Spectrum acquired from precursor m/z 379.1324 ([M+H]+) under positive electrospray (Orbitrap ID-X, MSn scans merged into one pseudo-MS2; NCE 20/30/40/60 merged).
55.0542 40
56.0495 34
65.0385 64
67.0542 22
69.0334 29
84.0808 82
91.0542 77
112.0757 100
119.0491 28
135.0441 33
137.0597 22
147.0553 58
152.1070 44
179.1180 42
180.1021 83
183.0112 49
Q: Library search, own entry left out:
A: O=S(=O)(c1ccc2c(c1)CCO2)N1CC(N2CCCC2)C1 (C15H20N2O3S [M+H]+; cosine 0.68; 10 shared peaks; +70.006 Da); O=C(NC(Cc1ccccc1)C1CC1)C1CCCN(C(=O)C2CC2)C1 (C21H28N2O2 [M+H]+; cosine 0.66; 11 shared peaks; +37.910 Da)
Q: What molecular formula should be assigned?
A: C18H22N2O5S
Q: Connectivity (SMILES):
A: O=C(NS(=O)(=O)c1ccc2c(c1)CCO2)C1CCN(C(=O)C2CC2)CC1
